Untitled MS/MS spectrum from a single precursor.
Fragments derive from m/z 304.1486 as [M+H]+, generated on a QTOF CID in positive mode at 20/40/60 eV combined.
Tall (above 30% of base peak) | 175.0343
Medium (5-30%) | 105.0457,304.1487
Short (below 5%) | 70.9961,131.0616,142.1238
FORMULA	C16H21N3OS
SMILES	CC1CC(CO)CCN1Cc1cnc(-c2ccccn2)s1
